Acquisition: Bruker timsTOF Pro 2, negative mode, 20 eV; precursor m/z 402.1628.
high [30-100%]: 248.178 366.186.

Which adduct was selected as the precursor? [M+Cl]-. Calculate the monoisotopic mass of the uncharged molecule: 367.1930. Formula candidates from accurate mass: C18H29N3O3S (+1.2 ppm), C16H31F2N3S2 (+1.8 ppm), C17H31ClFNO4 (+2.3 ppm); 44 CHNOPSFCl formulas within 10 ppm. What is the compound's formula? C18H29N3O3S. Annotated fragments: 366.186 C18H28N3O3S-, 248.178 C14H22N3O-. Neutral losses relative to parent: ClH (hydrogen chloride) to 366.186. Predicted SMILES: c1c(C)nn(C2CCS(=O)(=O)C2)c1NC(=O)CCCC1CCCCC1. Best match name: 4-cyclohexyl-N-[1-(1,1-dioxo-1lambda6-thiolan-3-yl)-3-methyl-1H-pyrazol-5-yl]butanamide.
